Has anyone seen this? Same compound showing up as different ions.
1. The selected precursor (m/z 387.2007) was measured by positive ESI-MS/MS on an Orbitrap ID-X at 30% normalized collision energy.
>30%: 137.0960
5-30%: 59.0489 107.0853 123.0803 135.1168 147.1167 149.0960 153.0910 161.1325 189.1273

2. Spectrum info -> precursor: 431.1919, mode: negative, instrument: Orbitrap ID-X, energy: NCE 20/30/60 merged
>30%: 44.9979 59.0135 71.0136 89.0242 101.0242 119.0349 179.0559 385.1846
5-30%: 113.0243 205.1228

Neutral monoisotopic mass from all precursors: 386.1934 from 387.2007 as [M+H]+; 386.1937 from 431.1919 as [M+HCOO]-.
Neutral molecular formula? C19H30O8
Identify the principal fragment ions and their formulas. from the [M+HCOO]- precursor, 385.1846 C19H29O8-, 179.0559 C6H11O6-, 89.0242 C3H5O3-, 59.0135 C2H3O2-, 44.9979 CHO2-
How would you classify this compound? Fatty Acyls / Fatty acyl glycosides
NP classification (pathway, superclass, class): Terpenoids / Apocarotenoids
Structure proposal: CC1=CC(=O)CC(C)(C)C1C=CC(CO)OC1OC(CO)C(O)C(O)C1O
Known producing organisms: Opuntia ficus-indica
